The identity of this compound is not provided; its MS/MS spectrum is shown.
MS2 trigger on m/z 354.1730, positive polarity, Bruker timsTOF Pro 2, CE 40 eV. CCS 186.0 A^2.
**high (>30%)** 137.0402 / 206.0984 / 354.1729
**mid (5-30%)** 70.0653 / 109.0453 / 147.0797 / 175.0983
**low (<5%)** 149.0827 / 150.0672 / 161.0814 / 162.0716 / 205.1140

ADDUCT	[M+H]+
FORMULA	C19H20FN5O
SMILES	Cc1ccc(C(=O)N2CCN(c3ccnc4c3cnn4C)CC2)cc1F
